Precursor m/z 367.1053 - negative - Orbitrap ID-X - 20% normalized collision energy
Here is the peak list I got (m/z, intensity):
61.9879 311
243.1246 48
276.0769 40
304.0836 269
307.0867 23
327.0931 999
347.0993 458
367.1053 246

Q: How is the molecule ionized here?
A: [M-H]-
Q: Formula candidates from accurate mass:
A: C15H25FO5S2 (-0.5 ppm), C13H19F3N4O3S (-1.1 ppm), C18H16N4O5 (+1.4 ppm), C13H17ClN8O3 (+3.7 ppm); 60 CHNOPSFCl formulas within 5 ppm
Q: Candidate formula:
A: C13H19F3N4O3S
Q: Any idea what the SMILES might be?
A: c1(C)nn(CC(F)(F)F)cc1C(=O)N1CCCC(CS(N)(=O)=O)C1
